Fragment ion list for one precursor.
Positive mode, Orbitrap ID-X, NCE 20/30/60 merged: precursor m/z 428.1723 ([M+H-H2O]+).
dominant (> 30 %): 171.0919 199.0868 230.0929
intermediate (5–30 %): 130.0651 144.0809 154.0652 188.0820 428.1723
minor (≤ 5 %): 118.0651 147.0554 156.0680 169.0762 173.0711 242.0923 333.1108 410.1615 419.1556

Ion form [M+H-H2O]+; neutral M computed as 428.1723 + 17.0033 = 445.1756.
Filtering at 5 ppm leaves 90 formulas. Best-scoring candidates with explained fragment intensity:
C17H29ClN7O3P -0.5 ppm, 99%
C16H25ClFN9O3 +0.7 ppm, 99%
C15H25FN9O4P +1.1 ppm, 99%
C24H23N5O4 +1.3 ppm, 99%
Tie-break: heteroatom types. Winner C24H23N5O4 (+1.3 ppm, RDBE 16); runner-up C17H29ClN7O3P needs more element kinds.
Interpretation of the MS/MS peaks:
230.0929 C12H12N3O2+, loss of C12H10N2O
199.0868 C12H11N2O+, loss of C12H11N3O2
188.0820 C10H10N3O+, loss of C14H12N2O2
171.0919 C11H11N2+, loss of C13H11N3O3
169.0762 C11H9N2+, loss of C13H13N3O3
154.0652 C11H8N+, loss of C13H14N4O3
144.0809 C10H10N+, loss of C14H12N4O3
130.0651 C9H8N+, loss of C15H14N4O3
Candidate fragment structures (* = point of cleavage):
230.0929 *C1C(=O)NC(C)c2nc3ccccc3c(=O)n21
199.0868 *CC1(*)c2ccccc2N2C(=O)C(C)NC21
188.0820 *NC(C)c1nc2ccccc2c(=O)n1*
Identity: Fumiquinazoline a, C24H23N5O4, structure CC1NC2N(C1=O)c1ccccc1C2(O)CC1C(=O)NC(C)c2nc3ccccc3c(=O)n21.
How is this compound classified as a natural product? Alkaloids > Anthranilic acid alkaloids > Quinazoline alkaloids
Organisms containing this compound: Aspergillus fumigatus
